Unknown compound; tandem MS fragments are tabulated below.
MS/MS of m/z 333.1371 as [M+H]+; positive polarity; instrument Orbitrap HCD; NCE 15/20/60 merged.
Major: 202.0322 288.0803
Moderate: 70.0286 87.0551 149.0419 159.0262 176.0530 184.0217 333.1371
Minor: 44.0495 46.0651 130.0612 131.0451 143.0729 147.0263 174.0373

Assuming [M+H]+, subtracting the adduct gives 333.1371 - 1.0073 = 332.1298 Da for the neutral.
With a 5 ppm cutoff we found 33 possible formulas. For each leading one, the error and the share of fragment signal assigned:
C16H20N4O2S -2.6 ppm, 98%
C10H19F3N4O5 -2.8 ppm, 94%
C8H22ClFN8OS -3.5 ppm, 90%
Peak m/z 149.0419 is consistent with C9H9S+, a subformula of C16H20N4O2S but not of C10H19F3N4O5.
Of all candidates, C16H20N4O2S explains the product ions best (-2.6 ppm, RDBE 9).
Diagnostic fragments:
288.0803 C14H14N3O2S+, loss of dimethylamine or ethylamine (C2H7N)
202.0322 C11H8NOS+, loss of C5H13N3O
176.0530 C10H10NS+, loss of C6H11N3O2
87.0551 C3H7N2O+, loss of C13H14N2OS
70.0286 C3H4NO+, loss of C13H17N3OS
Fragment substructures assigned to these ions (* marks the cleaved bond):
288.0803 *C(CNC(=O)N1CCNC1=O)c1csc2ccccc12
202.0322 *C(=O)NCC(*)c1csc2ccccc12
87.0551 *N1CCNC1=O
70.0286 *CCNC(*)=O
Identified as N-[2-(1-benzothiophen-3-yl)-2-(dimethylamino)ethyl]-2-oxoimidazolidine-1-carboxamide (C16H20N4O2S); SMILES: CN(C)C(CNC(=O)N1CCNC1=O)c1csc2ccccc12
